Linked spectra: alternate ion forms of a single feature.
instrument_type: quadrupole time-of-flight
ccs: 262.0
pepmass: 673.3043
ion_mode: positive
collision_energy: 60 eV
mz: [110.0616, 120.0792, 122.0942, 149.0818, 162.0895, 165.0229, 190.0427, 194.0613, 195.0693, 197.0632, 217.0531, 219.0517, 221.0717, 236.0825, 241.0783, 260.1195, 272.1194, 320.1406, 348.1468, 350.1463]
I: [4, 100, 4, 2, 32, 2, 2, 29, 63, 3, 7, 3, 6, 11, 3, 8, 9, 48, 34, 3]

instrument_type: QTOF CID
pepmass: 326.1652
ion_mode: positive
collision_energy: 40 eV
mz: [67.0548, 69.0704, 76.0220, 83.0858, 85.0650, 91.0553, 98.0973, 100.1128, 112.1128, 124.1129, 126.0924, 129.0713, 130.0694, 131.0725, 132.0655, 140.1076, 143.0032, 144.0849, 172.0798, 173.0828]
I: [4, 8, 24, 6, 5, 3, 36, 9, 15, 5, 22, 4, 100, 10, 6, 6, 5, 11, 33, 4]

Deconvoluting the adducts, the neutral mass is 325.1575 from 673.3043 as [2M+Na]+; 325.1579 from 326.1652 as [M+H]+.
What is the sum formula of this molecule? C14H23N5O2S. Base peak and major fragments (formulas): from the [M+H]+ precursor, 172.0798 C8H14NOS+, 130.0694 C6H12NS+, 126.0924 C7H12NO+, 98.0973 C6H12N+, 76.0220 C2H6NS+. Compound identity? 1-(3-methylpiperidin-1-yl)-2-{[1-(oxan-4-yl)-1H-1,2,3,4-tetrazol-5-yl]sulfanyl}ethan-1-one. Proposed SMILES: CC1CCCN(C(=O)CSc2nnnn2C2CCOCC2)C1.
